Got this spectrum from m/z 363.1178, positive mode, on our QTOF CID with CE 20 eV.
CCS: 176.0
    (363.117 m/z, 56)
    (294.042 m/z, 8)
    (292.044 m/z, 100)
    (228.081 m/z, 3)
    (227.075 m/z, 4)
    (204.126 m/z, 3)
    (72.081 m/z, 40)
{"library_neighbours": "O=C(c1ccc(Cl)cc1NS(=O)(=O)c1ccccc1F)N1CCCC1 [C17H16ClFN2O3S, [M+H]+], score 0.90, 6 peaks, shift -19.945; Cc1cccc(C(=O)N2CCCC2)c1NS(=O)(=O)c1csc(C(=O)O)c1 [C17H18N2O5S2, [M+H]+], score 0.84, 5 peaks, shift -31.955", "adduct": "[M+H]+", "candidate_formulas": "C18H19FN2O3S (+1.3 ppm), C12H25Cl2FN4OS (-1.4 ppm), C21H18N2O2S (+4.5 ppm), C10H16ClFN10O2 (-6.9 ppm); 120 CHNOPSFCl formulas within 10 ppm", "formula": "C18H19FN2O3S", "groups": "amide, aniline nitrogen, sulfonamide, benzene ring, pyrrolidine, aryl fluoride", "smiles": "Cc1cccc(NS(=O)(=O)c2ccccc2F)c1C(=O)N1CCCC1", "name": "2-fluoro-N-[3-methyl-2-(pyrrolidine-1-carbonyl)phenyl]benzene-1-sulfonamide"}
